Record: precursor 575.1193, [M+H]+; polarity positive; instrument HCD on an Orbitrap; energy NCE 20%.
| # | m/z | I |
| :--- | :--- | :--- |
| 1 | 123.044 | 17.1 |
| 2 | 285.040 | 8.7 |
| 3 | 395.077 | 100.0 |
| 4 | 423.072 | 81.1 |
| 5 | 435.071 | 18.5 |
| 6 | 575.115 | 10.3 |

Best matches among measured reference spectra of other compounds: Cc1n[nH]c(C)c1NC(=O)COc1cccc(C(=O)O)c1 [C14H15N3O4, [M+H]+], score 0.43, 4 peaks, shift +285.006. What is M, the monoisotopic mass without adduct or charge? 574.1111. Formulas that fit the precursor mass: C12H28Cl2F4N8O7S (+0.9 ppm), C15H21ClF6N8O7 (-1.0 ppm), C30H22O12 (+1.6 ppm), C19H31Cl2F3N2O8S (-1.7 ppm), C22H23ClF3N6O5P (+2.1 ppm); 445 CHNOPSFCl formulas within 5 ppm. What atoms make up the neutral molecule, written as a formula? C30H22O12. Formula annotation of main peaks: 435.071 C23H15O9+; 423.072 C22H15O9+; 395.077 C21H15O8+; 285.040 C15H9O6+; 123.044 C7H7O2+. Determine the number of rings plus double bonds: 20. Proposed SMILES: O=C1Oc2cc(O)c3c(c2C12c1c(O)cc(O)cc1OC2c1ccc(O)c(O)c1)OC(c1ccc(O)c(O)c1)C(O)C3. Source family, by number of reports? Pinaceae.
